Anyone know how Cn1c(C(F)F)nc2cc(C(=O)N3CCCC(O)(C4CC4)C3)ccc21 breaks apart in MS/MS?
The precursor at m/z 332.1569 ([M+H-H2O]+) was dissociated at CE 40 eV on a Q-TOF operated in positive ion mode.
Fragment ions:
large (30-100%): 209.054 [C10H7F2N2O+]
medium (5-30%): 181.057 [C9H7F2N2+] 130.053 [C8H6N2+]
